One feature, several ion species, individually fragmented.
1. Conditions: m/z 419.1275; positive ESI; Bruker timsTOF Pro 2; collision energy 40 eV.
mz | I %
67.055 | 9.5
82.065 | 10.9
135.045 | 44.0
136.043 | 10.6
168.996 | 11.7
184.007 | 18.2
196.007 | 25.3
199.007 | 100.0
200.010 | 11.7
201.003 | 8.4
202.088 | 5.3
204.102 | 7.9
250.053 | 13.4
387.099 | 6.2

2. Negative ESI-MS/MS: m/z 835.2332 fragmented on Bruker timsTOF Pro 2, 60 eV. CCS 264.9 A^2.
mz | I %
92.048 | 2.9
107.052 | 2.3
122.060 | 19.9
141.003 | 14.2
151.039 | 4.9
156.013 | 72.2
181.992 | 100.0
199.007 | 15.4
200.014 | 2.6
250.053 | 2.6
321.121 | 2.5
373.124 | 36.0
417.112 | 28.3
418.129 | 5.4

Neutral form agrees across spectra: 418.1202 from 419.1275 as [M+H]+; 418.1202 from 835.2332 as [2M-H]-.
1. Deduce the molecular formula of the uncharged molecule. C20H22N2O6S
2. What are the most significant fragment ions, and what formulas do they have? from the [M+H]+ precursor, 250.053 C12H12NO3S+; 199.007 C8H7O4S+; 196.007 C8H6NO3S+; 184.007 C7H6NO3S+; 135.045 C8H7O2+
3. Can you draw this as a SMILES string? COC(=O)c1ccccc1S(=O)(=O)N1CCC(C(=O)Nc2cccc(O)c2)CC1
